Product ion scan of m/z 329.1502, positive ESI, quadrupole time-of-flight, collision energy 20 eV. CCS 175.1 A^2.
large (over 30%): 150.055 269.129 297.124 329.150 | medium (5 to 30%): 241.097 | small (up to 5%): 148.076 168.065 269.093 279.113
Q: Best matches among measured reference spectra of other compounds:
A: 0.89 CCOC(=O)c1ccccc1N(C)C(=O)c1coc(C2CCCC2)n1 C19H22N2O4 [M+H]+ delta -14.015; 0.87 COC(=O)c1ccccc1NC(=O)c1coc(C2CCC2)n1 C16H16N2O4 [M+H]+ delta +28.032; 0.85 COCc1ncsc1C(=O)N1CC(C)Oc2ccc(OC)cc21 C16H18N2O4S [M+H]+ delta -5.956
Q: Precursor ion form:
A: [M+H]+
Q: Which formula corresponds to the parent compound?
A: C18H20N2O4
Q: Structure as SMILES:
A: CCN(C(=O)c1coc(C2CCC2)n1)c1ccccc1C(=O)OC
